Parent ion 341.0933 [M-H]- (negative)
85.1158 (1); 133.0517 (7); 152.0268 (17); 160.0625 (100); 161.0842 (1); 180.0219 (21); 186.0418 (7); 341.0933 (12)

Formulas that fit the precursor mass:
C16H15ClN6O (+2.9 ppm), C12H20ClF5O3 (-4.5 ppm), C14H11FN8O2 (+4.9 ppm), C20H19ClO3 (-5.0 ppm); 89 CHNOPSFCl formulas within 10 ppm
Give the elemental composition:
C16H15ClN6O
Can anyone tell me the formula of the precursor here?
C16H14ClN6O-
Formula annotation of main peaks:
186.0418 C8H4N5O-; 180.0219 C9H7ClNO-; 160.0625 C7H6N5-; 152.0268 C8H7ClN-
SMILES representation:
Cc1ccc(Cl)cc1CNC(=O)Nc1cnn(-c2ncccn2)c1
Name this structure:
1-[(5-chloro-2-methylphenyl)methyl]-3-[1-(pyrimidin-2-yl)-1H-pyrazol-4-yl]urea
MS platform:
Bruker timsTOF Pro 2
Which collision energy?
20 eV
CCS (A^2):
198.8
